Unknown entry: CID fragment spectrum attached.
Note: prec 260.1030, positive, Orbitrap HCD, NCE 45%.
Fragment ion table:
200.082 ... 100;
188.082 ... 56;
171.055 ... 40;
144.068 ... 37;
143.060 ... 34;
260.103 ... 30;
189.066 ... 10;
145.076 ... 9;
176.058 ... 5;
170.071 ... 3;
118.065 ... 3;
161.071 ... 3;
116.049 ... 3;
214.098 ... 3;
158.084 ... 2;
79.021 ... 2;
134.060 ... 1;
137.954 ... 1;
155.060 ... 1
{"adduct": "[M+H]+", "neutral_mass": "259.0957", "precursor_ion": "C13H14N3O3+", "fragments": "200.082 C11H10N3O+, 188.082 C10H10N3O+, 171.055 C10H7N2O+, 144.068 C9H8N2+, 143.060 C9H7N2+", "neutral_losses": "C2H4O2 (acetic acid) to 200.082", "formula": "C13H13N3O3", "rdbe": "9", "groups": "carboxylic acid, amide, benzene ring, imidazole", "smiles": "c1(C(=O)NCCC(=O)O)cccc(-n2ccnc2)c1"}
